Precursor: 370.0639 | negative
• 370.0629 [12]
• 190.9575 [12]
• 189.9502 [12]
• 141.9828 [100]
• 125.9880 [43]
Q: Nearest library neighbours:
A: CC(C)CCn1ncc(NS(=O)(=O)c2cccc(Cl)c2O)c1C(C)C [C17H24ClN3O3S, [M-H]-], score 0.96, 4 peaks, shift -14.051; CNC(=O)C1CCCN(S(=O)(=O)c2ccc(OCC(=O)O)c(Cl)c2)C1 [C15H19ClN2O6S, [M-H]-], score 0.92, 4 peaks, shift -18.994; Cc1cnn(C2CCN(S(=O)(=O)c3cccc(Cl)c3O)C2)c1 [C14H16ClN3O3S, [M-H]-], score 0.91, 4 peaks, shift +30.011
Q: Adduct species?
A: [M-H]-
Q: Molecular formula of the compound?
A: C15H18ClN3O4S
Q: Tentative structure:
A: Cc1c(NS(=O)(=O)c2cccc(Cl)c2O)cnn1C1CCOCC1
Q: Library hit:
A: 3-chloro-2-hydroxy-N-[5-methyl-1-(oxan-4-yl)-1H-pyrazol-4-yl]benzene-1-sulfonamide
Q: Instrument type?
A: Bruker timsTOF Pro 2
Q: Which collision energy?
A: 40 eV
Q: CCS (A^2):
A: 182.2
